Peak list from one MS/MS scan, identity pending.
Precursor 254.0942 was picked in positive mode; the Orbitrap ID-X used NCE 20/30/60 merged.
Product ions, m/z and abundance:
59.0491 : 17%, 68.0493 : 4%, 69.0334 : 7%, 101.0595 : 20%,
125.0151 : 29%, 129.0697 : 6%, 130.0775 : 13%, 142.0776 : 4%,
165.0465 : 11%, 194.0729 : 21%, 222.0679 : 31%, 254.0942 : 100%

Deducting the [M+H]+ adduct from the precursor gives 254.0942 - 1.0073 = 253.0869 Da.
The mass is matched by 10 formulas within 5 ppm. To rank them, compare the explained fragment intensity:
C13H16ClNO2 -0.1 ppm, 100%
C12H16NO3P +0.6 ppm, 100%
C8H13F2N3O4 -1.9 ppm, 69%
C11H12FN3O3 +2.6 ppm, 44%
C9H17FNO4P -3.9 ppm, 44%
Spectrum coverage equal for C13H16ClNO2 and C12H16NO3P. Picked C13H16ClNO2, -0.1 ppm, RDBE 6.
Given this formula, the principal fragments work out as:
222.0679 C12H13ClNO+, loss of methanol (CH4O)
194.0729 C11H13ClN+, loss of C2H4O2
165.0465 C10H10Cl+, loss of C3H7NO2
130.0775 C10H10+, loss of C3H7ClNO2
125.0151 C7H6Cl+, loss of C6H11NO2; chlorobenzyl
101.0595 C5H9O2+, loss of C8H8ClN
59.0491 C3H7O+, loss of C10H10ClNO
The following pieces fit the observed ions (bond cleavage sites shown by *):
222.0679 *C(=O)C1CCNCC1c1ccc(Cl)cc1
194.0729 *C1CCNCC1c1ccc(Cl)cc1
125.0151 *C(*)c1ccc(Cl)cc1
101.0595 *CCC(*)C(=O)OC
Final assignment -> Methyl (3R,4R)-3-(4-chlorophenyl)piperidine-4-carboxylate, C13H16ClNO2, COC(=O)C1CCNCC1c1ccc(Cl)cc1
Configuration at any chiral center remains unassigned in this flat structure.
